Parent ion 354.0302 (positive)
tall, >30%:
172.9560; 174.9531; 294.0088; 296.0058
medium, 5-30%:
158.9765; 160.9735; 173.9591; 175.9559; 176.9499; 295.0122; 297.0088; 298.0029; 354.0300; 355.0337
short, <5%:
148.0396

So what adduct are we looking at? [M+H]+
Formulas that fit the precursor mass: C16H13Cl2NO4 (+2.2 ppm), C9H18Cl2NO7P (+8.9 ppm), C12H15Cl2FN3O2P (-9.6 ppm); 128 CHNOPSFCl formulas within 10 ppm
MolecularFormula: C16H13Cl2NO4
PRECURSOR_FORMULA: C16H14Cl2NO4+
Major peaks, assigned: 294.0088 C14H10Cl2NO2+; 172.9560 C7H3Cl2O+; 148.0396 C8H6NO2+
Any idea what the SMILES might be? COC(=O)COc1cccc(NC(=O)c2cc(Cl)ccc2Cl)c1
MS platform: Bruker timsTOF Pro 2
Collision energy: 20 eV
CCS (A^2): 176.8
